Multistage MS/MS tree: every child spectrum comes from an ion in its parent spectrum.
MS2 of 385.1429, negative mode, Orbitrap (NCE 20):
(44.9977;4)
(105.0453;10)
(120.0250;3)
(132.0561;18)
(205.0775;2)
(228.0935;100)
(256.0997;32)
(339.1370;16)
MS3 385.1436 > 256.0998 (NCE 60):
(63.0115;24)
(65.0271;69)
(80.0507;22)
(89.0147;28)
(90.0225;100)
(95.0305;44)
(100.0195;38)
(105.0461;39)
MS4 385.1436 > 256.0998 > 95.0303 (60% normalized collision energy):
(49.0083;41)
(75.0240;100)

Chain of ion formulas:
C18H18FN6O3- -(C5H7NO3)-> C13H11FN5- -(C7H7N5)-> C6H4F-
{"adduct": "[M+HCOO]-", "formula": "C17H17FN6O", "smiles": "Cn1cc(-c2cn(C(C(=O)NC3CC3)c3ccc(F)cc3)nn2)cn1"}
